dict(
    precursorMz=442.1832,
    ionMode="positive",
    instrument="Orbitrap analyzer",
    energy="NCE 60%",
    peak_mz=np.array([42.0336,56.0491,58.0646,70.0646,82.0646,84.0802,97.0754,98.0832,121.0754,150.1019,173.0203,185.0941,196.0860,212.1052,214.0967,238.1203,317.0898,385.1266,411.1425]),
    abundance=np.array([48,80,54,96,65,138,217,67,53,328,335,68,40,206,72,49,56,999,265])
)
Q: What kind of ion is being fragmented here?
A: [M+H]+
Q: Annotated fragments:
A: 385.1266 C20H16F3N4O+; 173.0203 C8H4F3O+; 150.1019 C8H12N3+
Q: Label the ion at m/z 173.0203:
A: C8H4F3O+
Q: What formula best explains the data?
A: C23H22F3N5O
Q: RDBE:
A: 14
Q: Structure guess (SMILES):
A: CN1CCN(c2ccc(-c3cccc(NC(=O)c4ccc(C(F)(F)F)cc4)c3)nn2)CC1
